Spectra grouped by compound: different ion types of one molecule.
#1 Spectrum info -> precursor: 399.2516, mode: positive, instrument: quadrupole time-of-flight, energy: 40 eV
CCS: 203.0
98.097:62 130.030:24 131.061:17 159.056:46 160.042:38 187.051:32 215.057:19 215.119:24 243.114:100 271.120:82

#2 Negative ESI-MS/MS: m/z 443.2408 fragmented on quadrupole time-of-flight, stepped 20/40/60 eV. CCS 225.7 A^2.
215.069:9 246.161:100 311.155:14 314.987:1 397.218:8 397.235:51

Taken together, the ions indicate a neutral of 398.2443 from 399.2516 as [M+H]+; 398.2426 from 443.2408 as [M+HCOO]-.
Question: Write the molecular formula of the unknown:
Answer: C21H30N6O2
Question: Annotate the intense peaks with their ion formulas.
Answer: from the [M+H]+ precursor, 271.120 C14H15N4O2+, 243.114 C14H15N2O2+, 160.042 C9H6NO2+, 159.056 C9H7N2O+, 98.097 C6H12N+
Question: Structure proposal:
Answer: CN1CCCC(N(C)C(=O)c2ccc(NC(=O)c3cn(C(C)(C)C)nn3)cc2)C1
